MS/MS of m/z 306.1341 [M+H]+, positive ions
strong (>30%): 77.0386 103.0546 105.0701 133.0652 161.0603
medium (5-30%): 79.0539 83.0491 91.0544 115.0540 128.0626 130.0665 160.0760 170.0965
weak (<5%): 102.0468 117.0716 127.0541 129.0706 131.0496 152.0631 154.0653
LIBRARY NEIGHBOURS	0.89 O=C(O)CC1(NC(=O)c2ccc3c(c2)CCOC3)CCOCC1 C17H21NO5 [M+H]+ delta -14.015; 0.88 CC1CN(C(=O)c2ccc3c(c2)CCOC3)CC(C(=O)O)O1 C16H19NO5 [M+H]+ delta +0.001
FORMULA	C16H19NO5
PRECURSOR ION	C16H20NO5+
FRAGMENTS	133.0652 C9H9O+, 105.0701 C8H9+, 103.0546 C8H7+
SMILES	O=C(O)CC1(NC(=O)c2ccc3c(c2)CCOC3)CCOC1
INSTRUMENT	Bruker timsTOF Pro 2
COLLISION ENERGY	60 eV
CCS	171.0
